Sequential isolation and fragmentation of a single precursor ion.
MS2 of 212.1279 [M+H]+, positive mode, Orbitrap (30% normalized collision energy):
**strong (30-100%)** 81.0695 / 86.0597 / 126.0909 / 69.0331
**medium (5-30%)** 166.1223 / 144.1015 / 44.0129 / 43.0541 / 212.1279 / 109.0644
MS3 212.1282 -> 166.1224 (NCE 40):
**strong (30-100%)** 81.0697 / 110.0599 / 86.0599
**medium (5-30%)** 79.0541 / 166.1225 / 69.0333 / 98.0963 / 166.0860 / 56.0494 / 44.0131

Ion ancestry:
C11H18NO3+ -(CH2O2)-> C10H16NO+
Question: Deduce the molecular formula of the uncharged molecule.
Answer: C11H17NO3
Question: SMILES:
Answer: O=C(O)C1CCC(NC(=O)C2CC2)CC1
